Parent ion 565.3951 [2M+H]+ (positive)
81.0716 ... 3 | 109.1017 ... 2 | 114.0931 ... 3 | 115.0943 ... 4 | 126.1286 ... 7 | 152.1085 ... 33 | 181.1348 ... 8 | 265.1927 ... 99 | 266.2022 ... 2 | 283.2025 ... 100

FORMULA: C15H26N2O3
SMILES: OC(=O)C(CNC(=O)N1CCC(C2CC2)CC1)C(C)C
INSTRUMENT: Bruker timsTOF Pro 2
COLLISION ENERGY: 40 eV
CCS: 237.7
